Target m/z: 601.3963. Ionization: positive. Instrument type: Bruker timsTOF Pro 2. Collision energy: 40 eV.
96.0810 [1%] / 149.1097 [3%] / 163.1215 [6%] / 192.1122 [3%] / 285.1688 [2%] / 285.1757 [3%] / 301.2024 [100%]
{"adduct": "[2M+H]+", "formula": "C17H24N4O", "precursor_ion": "C34H49N8O2+", "name": "rac-7-[(1R,5R)-3-azabicyclo[3.2.0]heptane-1-carbonyl]-N,N-dimethyl-5,6,7,8-tetrahydro-2,7-naphthyridin-1-amine", "smiles": "CN(C)c1nccc2c1CN(C(=O)C13CCC1CNC3)CC2"}
